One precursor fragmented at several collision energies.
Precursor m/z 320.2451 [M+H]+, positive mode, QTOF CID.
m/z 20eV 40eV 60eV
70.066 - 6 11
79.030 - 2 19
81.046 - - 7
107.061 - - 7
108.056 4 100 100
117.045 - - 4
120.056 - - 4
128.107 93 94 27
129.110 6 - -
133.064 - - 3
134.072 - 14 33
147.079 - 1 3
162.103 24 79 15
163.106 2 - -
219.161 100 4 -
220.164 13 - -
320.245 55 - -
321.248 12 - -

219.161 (C12H19N4+) rules the low-energy spectrum, and 108.056 (C5H6N3+) rules the high-energy one.
Label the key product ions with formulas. 219.161 C12H19N4+, 162.103 C9H12N3+, 134.072 C7H8N3+, 128.107 C7H14NO+, 108.056 C5H6N3+, 79.030 C4H3N2+, 70.066 C4H8N+
Q: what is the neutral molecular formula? C17H29N5O
Putative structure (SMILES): CC1COCCN1CCN(C)C1CCN(c2cnccn2)CC1
